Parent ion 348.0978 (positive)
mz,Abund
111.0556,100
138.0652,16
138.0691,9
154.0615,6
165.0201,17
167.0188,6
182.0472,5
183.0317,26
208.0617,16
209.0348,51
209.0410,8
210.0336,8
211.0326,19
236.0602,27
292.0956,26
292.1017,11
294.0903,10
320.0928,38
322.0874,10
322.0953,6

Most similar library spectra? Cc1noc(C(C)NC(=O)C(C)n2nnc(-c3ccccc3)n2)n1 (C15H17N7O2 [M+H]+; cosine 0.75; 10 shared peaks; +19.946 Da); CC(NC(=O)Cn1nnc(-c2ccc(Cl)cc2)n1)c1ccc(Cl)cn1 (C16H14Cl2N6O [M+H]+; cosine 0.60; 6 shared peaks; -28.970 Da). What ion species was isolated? [M+H]+. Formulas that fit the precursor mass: C11H23ClFN3O2S2 (+0.3 ppm), C14H14ClN7O2 (+2.2 ppm), C11H15ClF5N5 (-8.9 ppm); 90 CHNOPSFCl formulas within 10 ppm. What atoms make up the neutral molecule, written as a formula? C14H14ClN7O2. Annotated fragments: 208.0617 C11H6N5+; 165.0201 C9HN4+; 154.0615 C6H8N3O2+; 138.0652 C6H8N3O+; 111.0556 C5H7N2O+. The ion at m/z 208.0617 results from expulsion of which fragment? C3H9ClN2O2. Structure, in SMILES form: Cc1noc(C(C)NC(=O)Cn2nnc(-c3ccc(Cl)cc3)n2)n1. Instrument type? Bruker timsTOF Pro 2. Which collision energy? 20 eV. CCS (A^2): 181.9.
